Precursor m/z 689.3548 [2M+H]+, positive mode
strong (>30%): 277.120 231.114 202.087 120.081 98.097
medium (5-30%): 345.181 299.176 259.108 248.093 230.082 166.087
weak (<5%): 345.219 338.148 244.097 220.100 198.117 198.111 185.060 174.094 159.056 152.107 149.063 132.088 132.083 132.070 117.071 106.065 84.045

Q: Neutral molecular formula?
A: C19H24N2O4
Q: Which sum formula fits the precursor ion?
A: C38H49N4O8+
Q: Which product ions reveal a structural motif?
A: 120.081 = phenylalanine immonium
Q: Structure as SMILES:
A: O=C(NC(Cc1ccccc1)C(=O)O)C1CC(=O)N(C2CCCC2)C1
Q: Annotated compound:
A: (2R)-2-[(1-cyclopentyl-5-oxopyrrolidin-3-yl)formamido]-3-phenylpropanoic acid
Q: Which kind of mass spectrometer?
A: Bruker timsTOF Pro 2
Q: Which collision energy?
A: 60 eV
Q: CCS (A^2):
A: 250.2
